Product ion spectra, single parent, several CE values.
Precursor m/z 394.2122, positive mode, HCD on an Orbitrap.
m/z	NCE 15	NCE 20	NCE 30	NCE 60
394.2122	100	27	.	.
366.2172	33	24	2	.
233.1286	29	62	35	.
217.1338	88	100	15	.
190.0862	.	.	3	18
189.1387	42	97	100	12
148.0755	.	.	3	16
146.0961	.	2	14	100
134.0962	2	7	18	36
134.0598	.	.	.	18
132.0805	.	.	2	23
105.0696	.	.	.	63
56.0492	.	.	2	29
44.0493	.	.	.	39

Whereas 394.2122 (C23H28N3O3+) is the most intense fragment under gentle conditions, 146.0961 (C10H12N+) prevails under harsh ones.
{"adduct": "[M+H]+", "fragments": "366.2172 C22H28N3O2+, 233.1286 C13H17N2O2+, 217.1338 C13H17N2O+, 190.0862 C11H12NO2+, 189.1387 C12H17N2+, 148.0755 C9H10NO+, 146.0961 C10H12N+, 134.0962 C9H12N+", "formula": "C23H27N3O3", "smiles": "O=C1NCCCN(CCC(=O)N2CCOc3ccccc32)C1Cc1ccccc1"}
